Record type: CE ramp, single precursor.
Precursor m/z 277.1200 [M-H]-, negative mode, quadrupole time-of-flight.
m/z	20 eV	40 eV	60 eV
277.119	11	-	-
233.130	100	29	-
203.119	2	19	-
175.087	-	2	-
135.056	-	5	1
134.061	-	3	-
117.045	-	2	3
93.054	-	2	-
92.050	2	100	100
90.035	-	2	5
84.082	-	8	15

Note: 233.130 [C13H17N2O2-] is the top peak at low CE, replaced by 92.050 [C6H6N-] once the energy is high.
fragments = 233.130 C13H17N2O2-, 203.119 C12H15N2O-, 92.050 C6H6N-, 84.082 C5H10N-
formula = C14H18N2O4
smiles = Cc1nc(C(=O)NC2CCOC2(C)C)ccc1C(=O)O
